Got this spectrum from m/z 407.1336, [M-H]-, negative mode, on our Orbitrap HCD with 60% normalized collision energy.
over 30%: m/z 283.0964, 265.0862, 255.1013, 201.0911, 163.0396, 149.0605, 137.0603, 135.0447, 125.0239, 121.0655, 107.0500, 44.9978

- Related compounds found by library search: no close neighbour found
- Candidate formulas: C13H27ClF2N4O4S (-0.2 ppm), C16H26ClFN4O3S (+2.6 ppm), C20H24O9 (-2.8 ppm), C14H28ClF3N4S2 (+3.1 ppm); 88 CHNOPSFCl formulas within 5 ppm
- Assigned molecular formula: C20H24O9
- What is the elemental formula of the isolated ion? C20H23O9-
- Fragmentation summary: 283.0964 C17H15O4-, 149.0605 C9H9O2-, 137.0603 C8H9O2-, 121.0655 C8H9O-, 44.9978 CHO2-
- Which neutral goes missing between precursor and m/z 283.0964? C3H8O5
- What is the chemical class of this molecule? Terpene lactones
- What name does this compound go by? Eurycomanone
- SMILES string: C=C1C(O)C2(O)OCC34C(CC5C(C)=CC(=O)C(O)C5(C)C23)OC(=O)C(O)C14O
